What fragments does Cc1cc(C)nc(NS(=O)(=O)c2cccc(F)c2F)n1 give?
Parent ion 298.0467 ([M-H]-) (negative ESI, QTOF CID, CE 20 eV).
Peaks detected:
m/z: 258.035, 298.048, 278.041, 214.079, 234.085
rel_int: 1.000, 0.706, 0.481, 0.154, 0.127
ion: C12H8N3O2S-, C12H10F2N3O2S-, C12H9FN3O2S-, -, -
